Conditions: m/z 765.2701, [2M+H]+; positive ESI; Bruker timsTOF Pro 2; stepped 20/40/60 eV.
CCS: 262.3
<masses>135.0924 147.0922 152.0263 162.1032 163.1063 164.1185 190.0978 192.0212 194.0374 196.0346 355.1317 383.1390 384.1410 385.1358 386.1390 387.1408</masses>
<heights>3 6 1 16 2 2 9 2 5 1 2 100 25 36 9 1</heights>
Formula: C19H19ClN6O
Groups: amide; benzene ring; imidazole; aryl chloride
Smiles: Cc1c(C(=O)N2CCc3c(ncn3C3CC3)C2)nnn1-c1cccc(Cl)c1
